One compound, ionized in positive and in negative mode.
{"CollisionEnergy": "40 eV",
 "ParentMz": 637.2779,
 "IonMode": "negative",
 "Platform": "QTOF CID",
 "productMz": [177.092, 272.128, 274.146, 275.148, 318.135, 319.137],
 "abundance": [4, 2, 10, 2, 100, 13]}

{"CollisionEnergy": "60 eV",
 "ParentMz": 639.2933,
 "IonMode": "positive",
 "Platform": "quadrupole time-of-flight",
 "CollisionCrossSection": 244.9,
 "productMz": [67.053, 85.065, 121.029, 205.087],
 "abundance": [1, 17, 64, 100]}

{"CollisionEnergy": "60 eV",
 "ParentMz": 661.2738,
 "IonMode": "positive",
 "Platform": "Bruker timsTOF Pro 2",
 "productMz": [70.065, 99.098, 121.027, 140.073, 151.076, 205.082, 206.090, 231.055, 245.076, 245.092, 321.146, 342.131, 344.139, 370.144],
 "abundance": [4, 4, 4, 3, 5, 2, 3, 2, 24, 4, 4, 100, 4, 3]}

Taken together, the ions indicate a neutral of 319.1426 from 637.2779 as [2M-H]-; 319.1430 from 639.2933 as [2M+H]+; 319.1423 from 661.2738 as [2M+Na]+.
Formula: C17H21NO5
Fragments: from the [2M+Na]+ precursor, 342.131 C17H21NNaO5+; 151.076 C9H11O2+; 121.027 C5H6NaO2+; 70.065 C4H8N+
Smiles: O=C(O)C1CCCN1C(=O)c1ccc(OCC2CCCO2)cc1
Name: (2R)-1-{4-[(oxolan-2-yl)methoxy]benzoyl}pyrrolidine-2-carboxylic acid
